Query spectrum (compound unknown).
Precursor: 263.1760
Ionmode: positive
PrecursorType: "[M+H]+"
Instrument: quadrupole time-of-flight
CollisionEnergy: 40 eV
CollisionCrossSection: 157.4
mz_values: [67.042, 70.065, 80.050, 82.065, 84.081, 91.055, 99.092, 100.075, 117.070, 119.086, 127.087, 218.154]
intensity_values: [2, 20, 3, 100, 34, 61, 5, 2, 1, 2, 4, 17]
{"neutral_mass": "262.1681", "formula": "C15H22N2O2", "rdbe": "6", "groups": "amide, tertiary amine, benzene ring, pyrrolidine", "smiles": "NC(=O)CN1CCC(OCCCc2ccccc2)C1"}
